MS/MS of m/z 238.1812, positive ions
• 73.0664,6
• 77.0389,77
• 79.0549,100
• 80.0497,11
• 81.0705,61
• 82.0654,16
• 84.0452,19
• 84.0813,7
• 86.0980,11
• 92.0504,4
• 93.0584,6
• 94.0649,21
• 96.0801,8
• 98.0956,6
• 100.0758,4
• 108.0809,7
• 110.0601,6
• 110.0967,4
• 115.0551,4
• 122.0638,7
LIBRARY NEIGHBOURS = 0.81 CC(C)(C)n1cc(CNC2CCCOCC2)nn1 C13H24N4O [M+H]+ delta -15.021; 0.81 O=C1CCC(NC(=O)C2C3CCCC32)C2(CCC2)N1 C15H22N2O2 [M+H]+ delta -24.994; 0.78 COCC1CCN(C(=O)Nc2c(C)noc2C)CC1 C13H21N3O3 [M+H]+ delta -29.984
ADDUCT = [M+H-H2O]+
CANDIDATE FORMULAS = C14H25NO3 (+4.1 ppm), C12H22FN5 (-5.6 ppm)
FORMULA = C14H25NO3
SMILES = CC1(C)CN(C(=O)CC(C)(O)C2CC2)CCCO1
NAME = 3-cyclopropyl-1-(2,2-dimethyl-1,4-oxazepan-4-yl)-3-hydroxybutan-1-one
INSTRUMENT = Bruker timsTOF Pro 2
COLLISION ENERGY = 60 eV
CCS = 153.6
